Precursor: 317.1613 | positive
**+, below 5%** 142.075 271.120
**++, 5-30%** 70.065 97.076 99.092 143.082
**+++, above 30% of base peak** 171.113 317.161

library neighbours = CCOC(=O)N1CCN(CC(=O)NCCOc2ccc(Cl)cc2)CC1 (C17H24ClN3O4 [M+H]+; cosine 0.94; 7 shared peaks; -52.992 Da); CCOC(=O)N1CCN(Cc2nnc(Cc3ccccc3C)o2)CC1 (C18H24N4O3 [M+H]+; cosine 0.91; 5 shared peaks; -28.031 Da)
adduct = [M+H]+
formula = C16H20N4O3
smiles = c1cccc2c(=O)[nH]c(CN3CCN(C(=O)OCC)CC3)nc12
instrument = Bruker timsTOF Pro 2
collision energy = stepped 20/40/60 eV
ccs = 176.6
